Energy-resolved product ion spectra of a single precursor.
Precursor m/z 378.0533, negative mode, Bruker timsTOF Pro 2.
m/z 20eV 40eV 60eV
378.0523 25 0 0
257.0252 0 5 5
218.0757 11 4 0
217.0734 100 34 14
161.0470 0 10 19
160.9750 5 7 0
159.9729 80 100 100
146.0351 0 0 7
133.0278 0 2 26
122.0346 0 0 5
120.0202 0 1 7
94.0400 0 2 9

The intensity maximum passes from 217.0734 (C10H9N4O2-) at low energy to 159.9729 (C6H4Cl2N-) at high energy.
Which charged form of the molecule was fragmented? [M-H]-. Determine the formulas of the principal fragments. 217.0734 C10H9N4O2-, 161.0470 C7H5N4O-, 159.9729 C6H4Cl2N-. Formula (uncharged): C16H15Cl2N5O2. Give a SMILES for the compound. Nc1nccnc1C(=O)N1CCCC1C(=O)Nc1cc(Cl)cc(Cl)c1.
